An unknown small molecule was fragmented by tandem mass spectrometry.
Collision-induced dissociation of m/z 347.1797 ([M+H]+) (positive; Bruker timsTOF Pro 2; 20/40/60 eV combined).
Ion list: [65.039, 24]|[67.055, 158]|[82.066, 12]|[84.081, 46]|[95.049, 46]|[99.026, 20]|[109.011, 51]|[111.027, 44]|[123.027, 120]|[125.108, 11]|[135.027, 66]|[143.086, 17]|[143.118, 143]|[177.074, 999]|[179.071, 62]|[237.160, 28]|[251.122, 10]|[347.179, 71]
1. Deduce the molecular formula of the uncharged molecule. C19H26N2O2S
2. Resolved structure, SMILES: CC(=O)NC1CCN(C(=O)C2(Sc3ccccc3)CCCC2)CC1
